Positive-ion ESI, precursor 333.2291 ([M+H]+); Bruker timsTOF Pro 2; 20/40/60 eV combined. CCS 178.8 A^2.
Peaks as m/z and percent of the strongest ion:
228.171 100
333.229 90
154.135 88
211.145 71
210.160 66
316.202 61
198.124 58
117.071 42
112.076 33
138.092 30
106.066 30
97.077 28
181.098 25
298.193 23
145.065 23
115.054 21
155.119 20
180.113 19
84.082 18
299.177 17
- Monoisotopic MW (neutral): 332.2212
- Determine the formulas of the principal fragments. 228.171 C11H22N3O2+, 211.145 C11H19N2O2+, 154.135 C8H16N3+
- What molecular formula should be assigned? C18H28N4O2
- Hydrogen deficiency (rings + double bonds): 7
- Enter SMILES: C1C(C(=O)NCCN)CCCN1C(=O)C(C)C(N)c1ccccc1
- Assigned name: 1-(3-amino-2-methyl-3-phenylpropanoyl)-N-(2-aminoethyl)piperidine-3-carboxamide
